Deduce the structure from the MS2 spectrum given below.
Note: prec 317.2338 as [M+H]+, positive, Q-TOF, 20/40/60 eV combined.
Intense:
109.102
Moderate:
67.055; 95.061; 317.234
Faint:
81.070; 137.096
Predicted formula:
C18H28N4O
Rings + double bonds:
7
Which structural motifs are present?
amide, tertiary amine, piperazine, pyrazole
Structure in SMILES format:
Cn1nccc1CN1CCN(C(=O)C2(C)CC3CCC2C3)CC1
